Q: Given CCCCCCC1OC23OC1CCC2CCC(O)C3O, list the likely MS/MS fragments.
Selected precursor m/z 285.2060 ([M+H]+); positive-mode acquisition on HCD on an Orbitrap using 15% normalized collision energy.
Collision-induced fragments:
113.060 27 C6H9O2+
121.101 103 C9H13+
125.096 131 C8H13O+
149.096 59 C10H13O+
151.148 26 C11H19+
161.133 134 C12H17+
179.143 125 C12H19O+
189.164 123 C14H21+
197.154 576 C12H21O2+
207.175 53 C14H23O+
217.159 203 C15H21O+
235.170 355 C15H23O2+
249.185 102 C16H25O2+
253.180 999 C15H25O3+
267.196 104 C16H27O3+
285.206 191 C16H29O4+
